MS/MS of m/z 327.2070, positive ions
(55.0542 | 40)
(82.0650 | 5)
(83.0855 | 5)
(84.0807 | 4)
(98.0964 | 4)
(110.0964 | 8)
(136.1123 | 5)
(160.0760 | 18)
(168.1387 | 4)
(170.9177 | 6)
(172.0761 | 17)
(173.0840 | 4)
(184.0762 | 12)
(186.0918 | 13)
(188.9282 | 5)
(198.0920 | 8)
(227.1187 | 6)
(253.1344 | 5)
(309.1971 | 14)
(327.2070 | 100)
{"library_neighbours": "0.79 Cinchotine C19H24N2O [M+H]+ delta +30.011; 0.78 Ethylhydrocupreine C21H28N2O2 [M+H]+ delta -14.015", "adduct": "[M+H]+", "formula": "C20H26N2O2", "fragments": "309.1971 C20H25N2O+; 198.0920 C13H12NO+; 186.0918 C12H12NO+; 184.0762 C12H10NO+; 172.0761 C11H10NO+; 160.0760 C10H10NO+; 110.0964 C7H12N+; 55.0542 C4H7+", "class": "Alkaloids and derivatives > Cinchona alkaloids", "np_class": "Alkaloids / Tryptophan alkaloids", "smiles": "CCC1CN2CCC1CC2C(O)c1ccnc2ccc(OC)cc12", "instrument": "Orbitrap ID-X", "collision_energy": "merged NCE 20/45/60"}
